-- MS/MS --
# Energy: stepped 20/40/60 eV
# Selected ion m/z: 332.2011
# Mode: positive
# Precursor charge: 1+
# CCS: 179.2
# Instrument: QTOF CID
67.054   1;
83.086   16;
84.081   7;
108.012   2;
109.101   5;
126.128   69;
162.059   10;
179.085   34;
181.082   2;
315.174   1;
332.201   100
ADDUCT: [M+H]+
FORMULA: C15H29N3O3S
SMILES: CS(=O)(=O)N1CCC(CNC(=O)C(N)CC2CCCCC2)C1
NAME: 2-amino-3-cyclohexyl-N-[(1-methanesulfonylpyrrolidin-3-yl)methyl]propanamide
